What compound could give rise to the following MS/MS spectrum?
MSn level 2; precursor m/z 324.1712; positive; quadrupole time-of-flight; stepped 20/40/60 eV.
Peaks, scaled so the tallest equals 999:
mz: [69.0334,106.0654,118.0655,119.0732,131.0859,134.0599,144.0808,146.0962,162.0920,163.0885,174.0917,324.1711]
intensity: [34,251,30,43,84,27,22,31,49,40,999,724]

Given [M+H]+, one obtains M = 324.1712 - 1.0073 = 323.1639 Da.
10 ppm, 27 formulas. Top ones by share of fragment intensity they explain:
C19H21N3O2 +1.7 ppm, 98%
C16H22FN3O3 -1.8 ppm, 100%
C17H26NO3P -3.4 ppm, 100%
C18H26ClNO2 -4.0 ppm, 100%
C12H18FN9O +6.5 ppm, 98%
Fragment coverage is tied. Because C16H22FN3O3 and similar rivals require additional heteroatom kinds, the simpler C19H21N3O2 is chosen (+1.7 ppm; RDBE 11).
Reading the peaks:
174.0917 C11H12NO+, loss of C8H10N2O
163.0885 C9H11N2O+, loss of C10H11NO
162.0920 C10H12NO+, loss of C9H10N2O
131.0859 C10H11+, loss of C9H11N3O2
119.0732 C8H9N+, loss of C11H13N2O2
106.0654 C7H8N+, loss of C12H14N2O2
69.0334 C4H5O+, loss of C15H17N3O
Structure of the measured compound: N-{[4-(2-oxopyrrolidin-1-yl)phenyl]methyl}-3-(pyridin-3-yl)propanamide, C19H21N3O2, O=C(CCc1cccnc1)NCc1ccc(N2CCCC2=O)cc1.
